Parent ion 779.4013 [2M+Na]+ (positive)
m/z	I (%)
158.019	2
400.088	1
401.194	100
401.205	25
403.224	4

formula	C22H26N4O2
instrument	Bruker timsTOF Pro 2
collision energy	stepped 20/40/60 eV
